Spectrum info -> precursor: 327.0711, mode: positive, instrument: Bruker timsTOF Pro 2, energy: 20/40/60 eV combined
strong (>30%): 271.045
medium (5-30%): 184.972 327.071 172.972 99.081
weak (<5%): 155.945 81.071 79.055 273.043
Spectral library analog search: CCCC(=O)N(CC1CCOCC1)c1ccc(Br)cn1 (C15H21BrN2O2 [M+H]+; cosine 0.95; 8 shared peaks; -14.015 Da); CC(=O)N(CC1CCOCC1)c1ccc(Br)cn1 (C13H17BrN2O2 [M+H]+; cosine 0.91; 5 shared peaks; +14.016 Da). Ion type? [M+H]+. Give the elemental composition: C14H19BrN2O2. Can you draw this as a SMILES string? CCC(=O)N(CC1CCOCC1)c1ccc(Br)cn1. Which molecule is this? N-(5-bromopyridin-2-yl)-N-[(oxan-4-yl)methyl]propanamide.
